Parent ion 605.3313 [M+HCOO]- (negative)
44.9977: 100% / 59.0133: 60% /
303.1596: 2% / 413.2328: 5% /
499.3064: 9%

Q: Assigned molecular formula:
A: C32H48O8
Q: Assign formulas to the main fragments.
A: 499.3064 C30H43O6-; 413.2328 C25H33O5-; 59.0133 C2H3O2-; 44.9977 CHO2-
Q: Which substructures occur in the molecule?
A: ester, ketone, alcohol, steroid-type tetracycle
Q: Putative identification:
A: CUCURBITACIN Q1
Q: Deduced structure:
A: C12=CCC3C(C)(C(=O)CC4(C)C(C(C)(O)C(=O)C=CC(C)(C)OC(C)=O)C(O)CC34C)C1CC(O)C(O)C2(C)C
Q: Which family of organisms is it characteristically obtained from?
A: Elaeocarpaceae
Q: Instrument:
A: Orbitrap ID-X
Q: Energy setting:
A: NCE 30%
